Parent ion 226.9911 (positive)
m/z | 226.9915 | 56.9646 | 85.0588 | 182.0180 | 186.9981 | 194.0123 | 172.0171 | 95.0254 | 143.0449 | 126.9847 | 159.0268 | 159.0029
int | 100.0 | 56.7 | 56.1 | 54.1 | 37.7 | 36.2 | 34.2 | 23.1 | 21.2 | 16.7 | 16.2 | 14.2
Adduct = [M+Na]+
Neutral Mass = 204.0010
Formula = C7H9O3PS
Smiles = CP(C)(=O)c1ccc(C(=O)O)s1
Instrument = Orbitrap ID-X, MSn scans merged into one pseudo-MS2
Collision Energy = merged NCE 15/20/40/60
